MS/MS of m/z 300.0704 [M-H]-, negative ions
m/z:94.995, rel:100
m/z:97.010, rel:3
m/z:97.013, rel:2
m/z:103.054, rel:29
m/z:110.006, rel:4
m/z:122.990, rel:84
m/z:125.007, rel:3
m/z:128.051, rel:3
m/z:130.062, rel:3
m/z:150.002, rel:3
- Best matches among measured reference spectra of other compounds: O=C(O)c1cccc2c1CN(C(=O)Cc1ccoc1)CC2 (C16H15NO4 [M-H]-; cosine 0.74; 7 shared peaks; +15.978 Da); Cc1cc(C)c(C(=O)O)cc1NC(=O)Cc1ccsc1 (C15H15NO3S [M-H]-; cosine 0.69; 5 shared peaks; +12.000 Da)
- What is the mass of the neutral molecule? 301.0773
- What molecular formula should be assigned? C16H15NO3S
- RDBE: 10
- Groups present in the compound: carboxylic acid, amide, benzene ring, thiophene
- Structure, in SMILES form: O=C(O)c1cccc2c1CN(C(=O)Cc1ccsc1)CC2
- Which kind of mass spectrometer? Bruker timsTOF Pro 2
- Collision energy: 60 eV
- CCS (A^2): 179.7
